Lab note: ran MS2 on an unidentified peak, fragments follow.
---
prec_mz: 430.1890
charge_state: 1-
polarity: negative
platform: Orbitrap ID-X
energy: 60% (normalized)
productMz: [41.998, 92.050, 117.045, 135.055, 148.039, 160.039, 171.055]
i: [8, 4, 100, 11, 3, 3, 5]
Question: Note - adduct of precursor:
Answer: [M-H]-
Question: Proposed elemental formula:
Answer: C24H25N5O3
Question: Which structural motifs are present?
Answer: amide, lactam, tertiary amine, nitrile, benzene ring, piperidine
Question: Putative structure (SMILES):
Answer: N#Cc1ccc(CN2CCC(NC(=O)CC3NC(=O)c4ccccc4NC3=O)CC2)cc1
